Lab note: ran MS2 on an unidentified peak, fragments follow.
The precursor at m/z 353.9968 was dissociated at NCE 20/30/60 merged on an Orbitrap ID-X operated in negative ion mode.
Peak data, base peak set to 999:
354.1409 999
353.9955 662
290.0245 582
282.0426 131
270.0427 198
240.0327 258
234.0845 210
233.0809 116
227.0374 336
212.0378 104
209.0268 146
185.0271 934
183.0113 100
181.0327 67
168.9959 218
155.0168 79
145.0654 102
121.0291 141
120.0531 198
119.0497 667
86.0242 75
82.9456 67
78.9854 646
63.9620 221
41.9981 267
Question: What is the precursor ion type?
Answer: [M-H]-
Question: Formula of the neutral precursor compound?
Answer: C12H15Cl2NO5S
Question: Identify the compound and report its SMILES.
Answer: c1cc(C(O)C(CO)NC(=O)C(Cl)Cl)ccc1S(C)(=O)=O
Question: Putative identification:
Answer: thiamphenicol
